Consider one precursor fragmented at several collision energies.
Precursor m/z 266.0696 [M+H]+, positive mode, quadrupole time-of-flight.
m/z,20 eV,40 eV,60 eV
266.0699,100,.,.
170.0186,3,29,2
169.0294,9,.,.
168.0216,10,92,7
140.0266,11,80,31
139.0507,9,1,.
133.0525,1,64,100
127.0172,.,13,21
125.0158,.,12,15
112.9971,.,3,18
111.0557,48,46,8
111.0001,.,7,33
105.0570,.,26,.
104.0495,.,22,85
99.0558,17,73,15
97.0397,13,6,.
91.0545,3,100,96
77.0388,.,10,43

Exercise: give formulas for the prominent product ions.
168.0216 C8H7ClNO+; 140.0266 C7H7ClN+; 125.0158 C7H6Cl+; 111.0557 C5H7N2O+; 111.0001 C6H4Cl+; 105.0570 C7H7N+; 104.0495 C7H6N+; 99.0558 C4H7N2O+
Best-fit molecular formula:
C12H12ClN3O2
SMILES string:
Cn1cc(OCC(=O)Nc2cccc(Cl)c2)cn1
